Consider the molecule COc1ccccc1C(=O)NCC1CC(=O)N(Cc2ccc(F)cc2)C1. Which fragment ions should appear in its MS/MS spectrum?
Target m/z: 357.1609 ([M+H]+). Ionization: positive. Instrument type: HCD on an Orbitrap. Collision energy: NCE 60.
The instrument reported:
77.0382 3 C6H5+
79.0539 4 C6H7+
95.0487 8 C6H7O+
105.0443 3 C6H5N2+
109.0444 21 C7H6F+
135.0437 100 C8H7O2+
